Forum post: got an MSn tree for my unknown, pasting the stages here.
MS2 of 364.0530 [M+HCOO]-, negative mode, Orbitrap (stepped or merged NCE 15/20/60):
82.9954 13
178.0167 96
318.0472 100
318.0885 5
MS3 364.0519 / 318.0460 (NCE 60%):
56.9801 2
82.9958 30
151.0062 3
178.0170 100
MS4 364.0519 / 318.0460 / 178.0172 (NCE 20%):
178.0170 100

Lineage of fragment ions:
C16H15ClN3O3S-, minus CH2O2 gives C15H13ClN3OS-, minus C7H8OS gives C8H5ClN3-
State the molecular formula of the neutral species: C15H14ClN3OS. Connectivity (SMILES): Clc1ccc2ncnc(NCCC(O)c3ccsc3)c2c1.
